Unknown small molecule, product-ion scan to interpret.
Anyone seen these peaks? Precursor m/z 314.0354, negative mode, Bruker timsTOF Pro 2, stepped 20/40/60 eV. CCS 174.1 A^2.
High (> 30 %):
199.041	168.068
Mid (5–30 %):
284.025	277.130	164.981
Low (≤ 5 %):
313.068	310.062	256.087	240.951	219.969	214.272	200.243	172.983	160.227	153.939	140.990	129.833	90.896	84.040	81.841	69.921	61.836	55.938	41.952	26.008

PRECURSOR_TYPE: [M-H]-
Neutral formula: C14H15Cl2NO3
Please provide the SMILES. O=C(NC1CCC(C(=O)O)CC1)c1c(Cl)cccc1Cl
Best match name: 4-(2,6-dichlorobenzamido)cyclohexane-1-carboxylic acid
